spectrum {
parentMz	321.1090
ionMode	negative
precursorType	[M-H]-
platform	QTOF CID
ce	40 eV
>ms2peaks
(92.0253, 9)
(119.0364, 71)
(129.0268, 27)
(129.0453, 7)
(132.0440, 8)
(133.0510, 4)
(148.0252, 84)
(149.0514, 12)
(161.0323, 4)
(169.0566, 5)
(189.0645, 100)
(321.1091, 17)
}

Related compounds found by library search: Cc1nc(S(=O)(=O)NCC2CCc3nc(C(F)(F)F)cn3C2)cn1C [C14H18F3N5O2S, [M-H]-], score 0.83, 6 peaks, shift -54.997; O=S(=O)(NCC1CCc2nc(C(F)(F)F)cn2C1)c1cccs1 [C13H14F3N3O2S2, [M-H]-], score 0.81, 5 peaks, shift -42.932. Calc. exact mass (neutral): 322.1154. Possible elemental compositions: C11H22F4N2S2 (+0.7 ppm), C14H13F3N6 (+2.8 ppm), C18H20ClFO2 (+8.4 ppm), C12H23Cl2F3N2 (-8.6 ppm), C8H18ClF3N6O2 (+9.6 ppm); 61 CHNOPSFCl formulas within 10 ppm. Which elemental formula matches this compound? C14H13F3N6. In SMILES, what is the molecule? N#Cc1cnc(NCC2CCc3nc(C(F)(F)F)cn3C2)cn1. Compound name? 5-({[2-(trifluoromethyl)-5H,6H,7H,8H-imidazo[1,2-a]pyridin-6-yl]methyl}amino)pyrazine-2-carbonitrile.
